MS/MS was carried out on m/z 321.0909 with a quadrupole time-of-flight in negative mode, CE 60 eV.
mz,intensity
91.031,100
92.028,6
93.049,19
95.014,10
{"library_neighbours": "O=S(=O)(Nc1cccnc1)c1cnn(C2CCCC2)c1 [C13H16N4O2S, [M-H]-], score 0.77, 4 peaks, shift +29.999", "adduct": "[M-H]-", "formula": "C15H18N2O4S", "fragments": "91.031 C5H3N2-", "smiles": "CCOc1ccc(OCC)c(S(=O)(=O)Nc2ccccn2)c1"}
